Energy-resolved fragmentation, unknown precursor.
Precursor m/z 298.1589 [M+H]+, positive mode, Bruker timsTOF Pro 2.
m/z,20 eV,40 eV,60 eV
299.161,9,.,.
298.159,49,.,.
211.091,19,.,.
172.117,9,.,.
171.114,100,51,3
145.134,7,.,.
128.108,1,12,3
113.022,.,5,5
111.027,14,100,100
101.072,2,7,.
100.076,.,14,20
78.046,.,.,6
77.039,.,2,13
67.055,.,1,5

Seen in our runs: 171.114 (C8H15N2O2+) tops the low-energy scan, 111.027 (C6H7S+) tops the high-energy scan.
1. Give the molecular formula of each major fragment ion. 211.091 C10H15N2OS+; 171.114 C8H15N2O2+; 128.108 C7H14NO+; 111.027 C6H7S+; 100.076 C5H10NO+
2. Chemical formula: C14H23N3O2S
3. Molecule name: 3-[(3-methylthiophen-2-yl)methyl]-1-[3-(morpholin-4-yl)propyl]urea
4. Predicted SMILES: Cc1ccsc1CNC(=O)NCCCN1CCOCC1
